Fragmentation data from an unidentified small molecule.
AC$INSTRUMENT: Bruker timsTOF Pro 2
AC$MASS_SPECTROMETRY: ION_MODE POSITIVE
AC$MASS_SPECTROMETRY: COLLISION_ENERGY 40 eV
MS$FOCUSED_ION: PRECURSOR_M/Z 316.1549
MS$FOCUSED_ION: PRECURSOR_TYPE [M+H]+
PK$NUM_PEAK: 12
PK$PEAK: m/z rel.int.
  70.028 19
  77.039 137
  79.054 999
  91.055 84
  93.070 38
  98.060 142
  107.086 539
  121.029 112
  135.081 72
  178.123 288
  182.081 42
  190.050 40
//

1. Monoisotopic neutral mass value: 315.1471
2. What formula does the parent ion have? C18H22NO4+
3. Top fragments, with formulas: 178.123 C11H16NO+; 107.086 C8H11+; 98.060 C5H8NO+; 79.054 C6H7+; 77.039 C6H5+
4. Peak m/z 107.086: C8H11+
5. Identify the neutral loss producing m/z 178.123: C7H6O3
6. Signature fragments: 77.039 = phenyl
7. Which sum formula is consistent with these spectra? C18H21NO4
8. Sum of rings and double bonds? 9
9. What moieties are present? carboxylic acid, amide, benzene ring
10. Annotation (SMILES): O=C(O)c1ccc(OCCNC(=O)C2CC3CC2C2CC32)cc1
